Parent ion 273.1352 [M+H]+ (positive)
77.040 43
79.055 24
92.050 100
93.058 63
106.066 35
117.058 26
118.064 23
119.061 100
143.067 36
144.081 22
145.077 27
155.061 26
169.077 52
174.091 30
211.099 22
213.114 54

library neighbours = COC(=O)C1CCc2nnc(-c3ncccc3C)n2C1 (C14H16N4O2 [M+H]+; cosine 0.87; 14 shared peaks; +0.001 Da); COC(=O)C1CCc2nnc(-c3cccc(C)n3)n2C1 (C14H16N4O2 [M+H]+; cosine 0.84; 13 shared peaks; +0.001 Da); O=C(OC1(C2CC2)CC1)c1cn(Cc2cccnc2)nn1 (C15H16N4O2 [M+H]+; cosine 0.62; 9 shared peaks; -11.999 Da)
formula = C14H16N4O2
fragments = 213.114 C12H13N4+, 211.099 C12H11N4+, 93.058 C6H7N+, 92.050 C6H6N+, 77.040 C6H5+
smiles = COC(=O)C1CCn2c(nnc2-c2cccc(C)n2)C1
instrument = Bruker timsTOF Pro 2
collision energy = 60 eV
ccs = 161.8
